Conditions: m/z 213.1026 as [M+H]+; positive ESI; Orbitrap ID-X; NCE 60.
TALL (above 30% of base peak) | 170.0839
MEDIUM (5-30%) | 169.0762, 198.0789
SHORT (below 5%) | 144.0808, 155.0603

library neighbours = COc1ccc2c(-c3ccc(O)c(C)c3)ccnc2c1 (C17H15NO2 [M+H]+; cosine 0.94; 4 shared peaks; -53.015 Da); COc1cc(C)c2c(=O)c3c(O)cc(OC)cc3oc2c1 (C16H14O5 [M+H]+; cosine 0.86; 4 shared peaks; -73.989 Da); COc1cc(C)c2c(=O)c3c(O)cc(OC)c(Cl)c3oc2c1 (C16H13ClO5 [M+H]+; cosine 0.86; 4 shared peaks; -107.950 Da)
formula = C13H12N2O
class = Harmala alkaloids
np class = Alkaloids / Tryptophan alkaloids / Carboline alkaloids
smiles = COc1ccc2c(c1)[nH]c1c(C)nccc12
name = Harmine
main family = Nitrariaceae
